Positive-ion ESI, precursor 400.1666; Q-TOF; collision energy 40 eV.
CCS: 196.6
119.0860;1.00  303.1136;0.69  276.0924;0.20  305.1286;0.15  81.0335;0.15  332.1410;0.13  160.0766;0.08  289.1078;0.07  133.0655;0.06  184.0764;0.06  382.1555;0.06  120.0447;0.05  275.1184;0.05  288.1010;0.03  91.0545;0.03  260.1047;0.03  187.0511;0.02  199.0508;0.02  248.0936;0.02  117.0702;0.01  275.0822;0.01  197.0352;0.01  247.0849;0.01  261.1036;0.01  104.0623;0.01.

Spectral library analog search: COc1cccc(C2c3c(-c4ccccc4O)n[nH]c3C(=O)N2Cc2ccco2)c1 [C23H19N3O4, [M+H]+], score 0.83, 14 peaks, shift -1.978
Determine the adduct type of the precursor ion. [M+H]+
Neutral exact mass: 399.1583
Formula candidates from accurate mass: C24H21N3O3 (+2.6 ppm), C22H23F2N3S (+3.1 ppm), C10H25ClF3N7O4 (-3.9 ppm), C9H25F4N9S2 (-4.3 ppm), C14H25N9OS2 (-7.6 ppm); 112 CHNOPSFCl formulas within 10 ppm
Based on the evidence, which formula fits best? C24H21N3O3
For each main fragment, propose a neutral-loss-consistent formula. 305.1286 C19H17N2O2+; 303.1136 C19H15N2O2+; 119.0860 C9H11+
Compound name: 4-(4-ethylphenyl)-5-[(furan-2-yl)methyl]-3-(2-hydroxyphenyl)-1H,4H,5H,6H-pyrrolo[3,4-c]pyrazol-6-one
Elucidated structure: CCc1ccc(C2c3c(-c4ccccc4O)n[nH]c3C(=O)N2Cc2ccco2)cc1
